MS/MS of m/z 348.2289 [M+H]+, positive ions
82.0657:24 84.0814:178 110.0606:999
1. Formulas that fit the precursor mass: C16H30FN3O4 (-1.2 ppm), C19H29N3O3 (+2.1 ppm), C18H34ClNO3 (-3.2 ppm), C17H26FN7 (-5.0 ppm), C15H25N9O (+9.8 ppm); 20 CHNOPSFCl formulas within 10 ppm
2. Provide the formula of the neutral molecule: C19H29N3O3
3. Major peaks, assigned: 110.0606 C6H8NO+; 84.0814 C5H10N+
4. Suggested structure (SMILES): CCC1CC(NC(=O)N2CCC(Oc3ccncc3C)CC2)CCO1
5. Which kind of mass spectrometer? Bruker timsTOF Pro 2
6. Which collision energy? 60 eV
7. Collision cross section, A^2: 199.8
